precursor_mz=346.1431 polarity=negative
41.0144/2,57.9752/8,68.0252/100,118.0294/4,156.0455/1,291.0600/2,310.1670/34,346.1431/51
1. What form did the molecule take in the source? [M+Cl]-
2. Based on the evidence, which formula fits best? C17H21N5O
3. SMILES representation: CC(C)C(Cn1ccnn1)NC(=O)Cn1ccc2ccccc21
4. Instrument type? Orbitrap ID-X, MSn scans merged into one pseudo-MS2
5. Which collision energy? stepped or merged NCE 15/20/40/60
